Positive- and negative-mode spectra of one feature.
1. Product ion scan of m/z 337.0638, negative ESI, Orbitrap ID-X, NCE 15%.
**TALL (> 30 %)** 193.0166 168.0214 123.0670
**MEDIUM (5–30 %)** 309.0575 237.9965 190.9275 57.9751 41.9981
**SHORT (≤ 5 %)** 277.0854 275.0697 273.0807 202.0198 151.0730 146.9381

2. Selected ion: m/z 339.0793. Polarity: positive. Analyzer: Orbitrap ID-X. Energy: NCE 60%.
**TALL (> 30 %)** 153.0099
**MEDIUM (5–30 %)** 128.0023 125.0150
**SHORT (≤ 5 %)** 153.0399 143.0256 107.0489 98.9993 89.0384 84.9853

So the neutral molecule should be 338.0711 from 337.0638 as [M-H]-, 338.0720 from 339.0793 as [M+H]+.
{"formula": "C13H15ClN6OS", "fragments": "from the [M-H]- precursor, 168.0214 C8H7ClNO-; 57.9751 CNS-; 41.9981 CNO-", "smiles": "CCCn1nnc(NC(=S)NC(=O)c2ccc(C)cc2Cl)n1", "name": "2-chloro-4-methyl-N-[(2-propyl-2H-tetrazol-5-yl)carbamothioyl]benzamide"}
